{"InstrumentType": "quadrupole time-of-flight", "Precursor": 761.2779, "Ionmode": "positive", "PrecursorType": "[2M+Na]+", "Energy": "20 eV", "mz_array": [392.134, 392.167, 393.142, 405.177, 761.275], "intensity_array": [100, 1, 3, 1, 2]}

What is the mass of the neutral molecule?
369.1437
Anyone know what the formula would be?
C18H19N5O4
